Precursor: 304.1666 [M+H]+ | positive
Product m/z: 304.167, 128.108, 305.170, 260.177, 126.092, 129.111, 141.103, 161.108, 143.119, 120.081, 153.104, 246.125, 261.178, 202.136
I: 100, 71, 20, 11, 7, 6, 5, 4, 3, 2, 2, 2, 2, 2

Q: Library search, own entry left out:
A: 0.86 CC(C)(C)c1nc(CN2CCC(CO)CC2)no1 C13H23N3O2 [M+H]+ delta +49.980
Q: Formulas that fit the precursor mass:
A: C9H21N9OS (+1.1 ppm), C16H21N3O3 (+3.4 ppm), C16H24ClF2N (+9.2 ppm); 22 CHNOPSFCl formulas within 10 ppm
Q: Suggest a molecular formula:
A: C16H21N3O3
Q: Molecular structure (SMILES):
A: Cc1ccccc1-c1noc(=O)n1CCN1CCOC(C)C1
Q: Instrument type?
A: Bruker timsTOF Pro 2
Q: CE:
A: 20 eV
Q: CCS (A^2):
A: 171.9
